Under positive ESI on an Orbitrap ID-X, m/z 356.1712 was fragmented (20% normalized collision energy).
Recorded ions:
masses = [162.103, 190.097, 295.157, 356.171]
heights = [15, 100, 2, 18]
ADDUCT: [M+H]+
NEUTRAL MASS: 355.1644
CANDIDATE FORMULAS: C18H21N5O3 (-1.5 ppm), C13H21F4N5O2 (+2.2 ppm), C18H24ClF2N3 (+3.5 ppm); 25 CHNOPSFCl formulas within 5 ppm
FORMULA: C18H21N5O3
FRAGMENTS: 190.097 C10H12N3O+, 162.103 C9H12N3+
SMILES: COC(=O)Nc1ccc(NC(=O)C2CCCN(c3cnccn3)C2)cc1
